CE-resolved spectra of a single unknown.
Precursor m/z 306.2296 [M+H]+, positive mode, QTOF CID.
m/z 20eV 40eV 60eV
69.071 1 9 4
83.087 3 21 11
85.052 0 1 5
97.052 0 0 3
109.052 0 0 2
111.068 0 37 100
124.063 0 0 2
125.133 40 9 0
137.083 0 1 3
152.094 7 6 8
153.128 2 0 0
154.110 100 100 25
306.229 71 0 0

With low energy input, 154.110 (C6H12N5+) is the prominent product ion; with high energy input, 111.068 (C4H7N4+) is.
Formula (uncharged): C16H27N5O
Proposed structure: CC1CC(C(=O)N2CCN(c3nc[nH]n3)CC2)CC(C)(C)C1
